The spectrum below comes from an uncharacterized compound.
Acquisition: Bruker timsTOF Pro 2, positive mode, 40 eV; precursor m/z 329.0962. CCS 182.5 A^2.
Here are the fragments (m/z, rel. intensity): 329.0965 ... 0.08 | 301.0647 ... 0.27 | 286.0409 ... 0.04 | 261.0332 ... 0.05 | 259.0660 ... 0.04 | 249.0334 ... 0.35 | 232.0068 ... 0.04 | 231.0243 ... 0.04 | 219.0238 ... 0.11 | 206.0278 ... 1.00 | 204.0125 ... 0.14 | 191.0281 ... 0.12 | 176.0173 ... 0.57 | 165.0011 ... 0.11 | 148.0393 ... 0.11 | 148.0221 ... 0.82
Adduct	[M+H]+
Formula	C17H16N2O3S
Smiles	O=C(NC1CC12CCC2)c1cnc(-c2ccc3c(c2)OCO3)s1
